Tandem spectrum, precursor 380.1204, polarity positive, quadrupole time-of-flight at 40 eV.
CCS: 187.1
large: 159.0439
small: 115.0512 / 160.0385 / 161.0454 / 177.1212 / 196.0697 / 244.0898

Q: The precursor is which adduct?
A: [M+Na]+
Q: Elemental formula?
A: C18H19N3O5
Q: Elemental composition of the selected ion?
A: C18H19N3NaO5+
Q: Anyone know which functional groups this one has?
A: amide, methoxy, benzene ring, morpholine, furan
Q: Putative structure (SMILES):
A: COCc1nc(C2COCCN2C(=O)c2oc3ccccc3c2C)no1
